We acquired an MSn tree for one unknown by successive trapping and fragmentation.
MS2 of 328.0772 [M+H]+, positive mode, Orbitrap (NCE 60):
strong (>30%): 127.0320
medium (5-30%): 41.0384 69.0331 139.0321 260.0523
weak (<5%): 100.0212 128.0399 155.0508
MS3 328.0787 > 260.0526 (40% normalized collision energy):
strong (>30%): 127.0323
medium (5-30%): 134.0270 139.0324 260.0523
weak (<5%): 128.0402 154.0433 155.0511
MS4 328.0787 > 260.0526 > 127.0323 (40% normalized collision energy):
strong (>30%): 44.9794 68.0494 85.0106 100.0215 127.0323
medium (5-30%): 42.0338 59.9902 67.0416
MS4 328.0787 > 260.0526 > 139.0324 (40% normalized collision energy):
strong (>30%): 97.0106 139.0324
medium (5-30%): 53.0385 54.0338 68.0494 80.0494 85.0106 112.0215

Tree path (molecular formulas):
C13H18N3O3S2+ -(C4H4O)-> C9H14N3O2S2+ -(C4H7NO2S)-> C5H7N2S+
C13H18N3O3S2+ -(C4H4O)-> C9H14N3O2S2+ -(C3H7NO2S)-> C6H7N2S+
FORMULA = C13H17N3O3S2
SMILES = O=C(Nc1nc2c(s1)CN(S(=O)(=O)C1CC1)CC2)C1CC1
NAME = N-[5-(cyclopropanesulfonyl)-4H,5H,6H,7H-[1,3]thiazolo[5,4-c]pyridin-2-yl]cyclopropanecarboxamide
